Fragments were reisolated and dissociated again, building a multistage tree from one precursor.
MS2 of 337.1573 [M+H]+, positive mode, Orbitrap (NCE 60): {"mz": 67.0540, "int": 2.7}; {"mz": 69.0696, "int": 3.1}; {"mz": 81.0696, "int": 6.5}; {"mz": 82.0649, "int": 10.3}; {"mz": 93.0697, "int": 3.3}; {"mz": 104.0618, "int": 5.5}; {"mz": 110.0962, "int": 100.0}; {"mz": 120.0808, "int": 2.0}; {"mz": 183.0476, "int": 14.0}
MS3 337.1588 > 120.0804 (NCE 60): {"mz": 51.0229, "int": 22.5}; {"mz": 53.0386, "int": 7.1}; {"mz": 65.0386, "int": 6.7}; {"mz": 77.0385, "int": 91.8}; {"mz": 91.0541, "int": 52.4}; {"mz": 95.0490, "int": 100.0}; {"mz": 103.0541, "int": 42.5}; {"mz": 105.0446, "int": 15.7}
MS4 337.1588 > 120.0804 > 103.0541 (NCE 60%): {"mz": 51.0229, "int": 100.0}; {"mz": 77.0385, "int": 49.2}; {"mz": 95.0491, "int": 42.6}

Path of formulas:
C17H25N2O3S+ -(C9H15NO3S)-> C8H10N+ -(H3N)-> C8H7+
Q: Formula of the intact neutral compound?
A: C17H24N2O3S
Q: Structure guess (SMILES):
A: CS(=O)(=O)c1ccccc1CCNC(=O)C12CCCC1NCC2
